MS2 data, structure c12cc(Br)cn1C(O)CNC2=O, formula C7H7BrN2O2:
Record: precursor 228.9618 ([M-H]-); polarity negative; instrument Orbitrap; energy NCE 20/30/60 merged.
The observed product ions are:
|ProductMz|RelativeIntensity|
|---:|---:|
|41.9981|0.03|
|78.9183|0.84|
|84.0088|0.13|
|143.9451|0.54|
|168.9400|0.08|
|198.9510|0.07|
|200.9667|0.17|
|210.9511|0.18|
|228.9612|1.00|
